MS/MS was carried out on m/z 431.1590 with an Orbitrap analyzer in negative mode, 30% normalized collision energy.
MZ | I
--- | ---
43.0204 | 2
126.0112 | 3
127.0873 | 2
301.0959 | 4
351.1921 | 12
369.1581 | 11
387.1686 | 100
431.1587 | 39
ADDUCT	[M-H]-
NEUTRAL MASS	432.1677
CANDIDATE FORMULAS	C16H23F3N8OS (-1.1 ppm), C20H25ClN6O3 (-3.2 ppm), C18H34Cl2O7 (-4.4 ppm), C17H34ClFN2O3S2 (-4.8 ppm); 92 CHNOPSFCl formulas within 5 ppm
FORMULA	C20H25ClN6O3
FRAGMENTS	387.1686 C19H24ClN6O-; 369.1581 C19H22ClN6-; 351.1921 C19H23N6O-; 301.0959 C14H14ClN6-; 126.0112 C6H5ClN-
RDBE	11
SMILES	n1(C(C)C)cnc2c(Nc3ccc(C(=O)O)c(Cl)c3)nc(NC(CO)C(C)C)nc21
NAME	Purvalanol B
